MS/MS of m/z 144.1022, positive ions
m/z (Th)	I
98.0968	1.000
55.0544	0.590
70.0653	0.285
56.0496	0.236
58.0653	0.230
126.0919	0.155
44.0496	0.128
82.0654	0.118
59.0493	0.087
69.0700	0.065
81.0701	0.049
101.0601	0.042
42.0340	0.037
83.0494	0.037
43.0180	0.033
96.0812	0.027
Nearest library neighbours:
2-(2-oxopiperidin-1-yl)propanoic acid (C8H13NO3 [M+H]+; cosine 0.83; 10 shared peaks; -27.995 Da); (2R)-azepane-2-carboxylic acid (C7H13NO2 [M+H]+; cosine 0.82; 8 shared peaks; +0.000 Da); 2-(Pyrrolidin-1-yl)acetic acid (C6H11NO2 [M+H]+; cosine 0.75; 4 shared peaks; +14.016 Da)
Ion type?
[M+H]+
Formulas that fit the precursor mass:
C7H13NO2 (+2.1 ppm)
Best-fit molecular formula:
C7H13NO2
Compound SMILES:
CC1NCCCC1C(=O)O
MS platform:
Orbitrap ID-X
Energy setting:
45% (normalized)
